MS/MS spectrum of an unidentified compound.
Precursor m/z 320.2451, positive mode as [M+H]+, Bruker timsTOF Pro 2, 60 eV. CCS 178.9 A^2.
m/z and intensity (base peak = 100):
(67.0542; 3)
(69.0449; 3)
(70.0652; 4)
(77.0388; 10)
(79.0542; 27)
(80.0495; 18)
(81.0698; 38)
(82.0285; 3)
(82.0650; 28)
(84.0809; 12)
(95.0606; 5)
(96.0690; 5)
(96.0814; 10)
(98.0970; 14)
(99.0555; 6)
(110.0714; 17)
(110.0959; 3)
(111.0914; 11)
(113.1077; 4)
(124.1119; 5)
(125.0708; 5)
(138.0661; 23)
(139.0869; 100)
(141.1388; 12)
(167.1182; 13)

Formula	C17H29N5O
Smiles	Cc1c(NC(=O)N2C3CCC2CN(C)CC3)c(C)nn1C(C)C
Name	(1R)-N-[3,5-dimethyl-1-(propan-2-yl)-1H-pyrazol-4-yl]-3-methyl-3,9-diazabicyclo[4.2.1]nonane-9-carboxamide
